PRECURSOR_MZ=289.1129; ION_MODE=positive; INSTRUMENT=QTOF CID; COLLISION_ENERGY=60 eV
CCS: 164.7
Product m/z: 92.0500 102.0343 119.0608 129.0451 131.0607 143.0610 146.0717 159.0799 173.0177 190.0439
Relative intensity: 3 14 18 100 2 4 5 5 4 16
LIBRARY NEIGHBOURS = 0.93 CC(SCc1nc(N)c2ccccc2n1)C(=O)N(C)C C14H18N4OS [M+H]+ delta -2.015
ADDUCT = [M+H]+
NEUTRAL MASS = 288.1045
CANDIDATE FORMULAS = C14H16N4OS (+4.0 ppm), C10H22ClFN2O2S (-6.4 ppm), C11H20N4OS2 (-7.7 ppm); 36 CHNOPSFCl formulas within 10 ppm
FORMULA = C14H16N4OS
PRECURSOR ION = C14H17N4OS+
RDBE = 9
SMILES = C=CCNC(=O)CSCc1nc(N)c2ccccc2n1
NAME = 2-{[(4-aminoquinazolin-2-yl)methyl]sulfanyl}-N-(prop-2-en-1-yl)acetamide
